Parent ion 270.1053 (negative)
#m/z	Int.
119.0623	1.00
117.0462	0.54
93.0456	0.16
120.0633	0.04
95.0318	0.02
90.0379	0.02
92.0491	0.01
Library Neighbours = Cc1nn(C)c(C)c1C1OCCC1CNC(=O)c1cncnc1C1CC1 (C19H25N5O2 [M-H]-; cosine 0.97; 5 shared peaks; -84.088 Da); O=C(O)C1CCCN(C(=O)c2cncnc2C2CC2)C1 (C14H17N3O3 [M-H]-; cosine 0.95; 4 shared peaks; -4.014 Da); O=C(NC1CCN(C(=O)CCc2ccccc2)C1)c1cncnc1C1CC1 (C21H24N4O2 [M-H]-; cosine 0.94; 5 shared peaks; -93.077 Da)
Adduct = [M-H]-
Neutral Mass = 271.1121
Formula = C15H14FN3O
Groups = amide; benzene ring; pyrimidine; aryl fluoride
Name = 4-cyclopropyl-N-[(4-fluorophenyl)methyl]pyrimidine-5-carboxamide
Smiles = c1ncc(C(=O)NCc2ccc(F)cc2)c(C2CC2)n1
Instrument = Bruker timsTOF Pro 2
Collision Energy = 40 eV
Ccs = 165.0
